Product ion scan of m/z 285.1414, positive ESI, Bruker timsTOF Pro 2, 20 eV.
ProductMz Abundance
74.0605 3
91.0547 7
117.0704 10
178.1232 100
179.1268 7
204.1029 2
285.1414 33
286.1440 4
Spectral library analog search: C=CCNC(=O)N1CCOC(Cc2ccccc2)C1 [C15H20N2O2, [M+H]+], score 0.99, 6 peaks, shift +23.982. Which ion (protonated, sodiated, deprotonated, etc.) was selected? [M+H]+. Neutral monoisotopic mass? 284.1336. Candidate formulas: C16H22ClFO (-0.7 ppm), C9H16N8O3 (-1.5 ppm), C14H18F2N2O2 (+1.7 ppm), C17H20N2S (-2.1 ppm), C8H21ClN6O3 (-7.9 ppm); 22 CHNOPSFCl formulas within 10 ppm. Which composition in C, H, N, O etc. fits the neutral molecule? C14H18F2N2O2. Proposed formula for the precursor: C14H19F2N2O2+. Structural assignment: O=C(NCC(F)F)N1CCOC(Cc2ccccc2)C1. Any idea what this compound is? 2-benzyl-N-(2,2-difluoroethyl)morpholine-4-carboxamide.
